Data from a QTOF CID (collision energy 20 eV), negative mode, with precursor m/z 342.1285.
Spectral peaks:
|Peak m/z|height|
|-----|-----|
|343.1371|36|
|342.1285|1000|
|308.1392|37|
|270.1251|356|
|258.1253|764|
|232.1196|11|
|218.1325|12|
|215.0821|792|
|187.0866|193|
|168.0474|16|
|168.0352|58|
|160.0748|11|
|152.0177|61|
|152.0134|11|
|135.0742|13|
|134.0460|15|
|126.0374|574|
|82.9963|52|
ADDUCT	[M-H]-
NEUTRAL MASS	343.1354
PRECURSOR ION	C18H20N3O2S-
FRAGMENTS	258.1253 C14H16N3O2-, 215.0821 C12H11N2O2-, 187.0866 C11H11N2O-, 152.0177 C7H6NOS-, 126.0374 C6H8NS-
FORMULA	C18H21N3O2S
RDBE	10
GROUPS	lactam, urea, benzene ring, thiophene
SMILES	CC(NC(=O)NCc1cccc(N2CCCC2=O)c1)c1cccs1
